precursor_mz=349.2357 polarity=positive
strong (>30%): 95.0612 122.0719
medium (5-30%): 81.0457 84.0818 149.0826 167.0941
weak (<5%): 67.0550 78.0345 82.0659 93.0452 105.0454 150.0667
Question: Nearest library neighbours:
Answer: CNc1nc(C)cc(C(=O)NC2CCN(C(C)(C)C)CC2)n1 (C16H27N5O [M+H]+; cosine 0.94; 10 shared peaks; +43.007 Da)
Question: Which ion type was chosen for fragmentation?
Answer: [M+H]+
Question: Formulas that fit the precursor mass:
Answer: C17H28N6O2 (+3.0 ppm), C21H32O4 (-4.7 ppm), C18H33FO5 (-8.0 ppm), C14H29F5N4 (-8.1 ppm); 22 CHNOPSFCl formulas within 10 ppm
Question: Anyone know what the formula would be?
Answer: C17H28N6O2
Question: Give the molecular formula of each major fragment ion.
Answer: 149.0826 C7H9N4+; 122.0719 C6H8N3+; 95.0612 C5H7N2+; 84.0818 C5H10N+; 81.0457 C4H5N2+
Question: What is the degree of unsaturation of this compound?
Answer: 7
Question: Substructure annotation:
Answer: amide, urea, piperidine, pyrimidine
Question: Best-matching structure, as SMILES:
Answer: CNc1nc(C)cc(C(=O)NC2CCN(C(=O)NC(C)(C)C)CC2)n1
Question: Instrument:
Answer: Bruker timsTOF Pro 2
Question: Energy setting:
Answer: 60 eV
